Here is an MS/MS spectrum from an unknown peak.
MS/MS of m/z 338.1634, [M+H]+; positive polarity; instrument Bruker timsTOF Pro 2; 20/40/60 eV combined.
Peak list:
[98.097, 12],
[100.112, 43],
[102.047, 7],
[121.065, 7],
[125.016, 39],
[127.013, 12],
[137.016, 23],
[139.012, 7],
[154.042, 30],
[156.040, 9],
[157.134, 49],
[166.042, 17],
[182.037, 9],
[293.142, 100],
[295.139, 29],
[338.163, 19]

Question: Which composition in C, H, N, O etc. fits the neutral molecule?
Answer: C17H24ClN3O2
Question: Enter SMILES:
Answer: N1(C(=O)CNC(C)(C(N)=O)c2cccc(Cl)c2)CCCC(C)C1
